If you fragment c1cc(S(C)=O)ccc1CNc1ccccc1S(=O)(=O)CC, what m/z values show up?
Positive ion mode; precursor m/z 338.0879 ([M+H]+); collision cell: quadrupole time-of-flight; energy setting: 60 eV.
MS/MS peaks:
* 180.0811|13 "C13H10N+"
* 139.0218|3 "C7H7OS+"
* 137.0423|10 "C8H9S+"
* 122.0187|5 "C7H6S+"
* 107.0496|100
* 91.0546|3 "C7H7+"
* 79.0546|4 "C6H7+"
* 77.0390|19 "C6H5+"
